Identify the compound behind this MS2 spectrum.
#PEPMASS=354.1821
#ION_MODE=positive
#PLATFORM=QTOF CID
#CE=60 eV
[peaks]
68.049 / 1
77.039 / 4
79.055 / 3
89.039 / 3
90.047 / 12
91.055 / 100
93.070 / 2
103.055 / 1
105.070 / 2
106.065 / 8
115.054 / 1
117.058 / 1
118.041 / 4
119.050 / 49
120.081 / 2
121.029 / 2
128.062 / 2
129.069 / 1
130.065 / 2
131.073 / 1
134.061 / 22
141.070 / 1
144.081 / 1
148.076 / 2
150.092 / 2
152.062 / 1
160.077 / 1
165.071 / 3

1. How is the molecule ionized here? [M+H]+
2. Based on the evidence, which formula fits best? C20H23N3O3
3. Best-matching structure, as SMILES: C1NCCC1N(C)C(=O)c1cccc(COc2ccccc2C(N)=O)c1
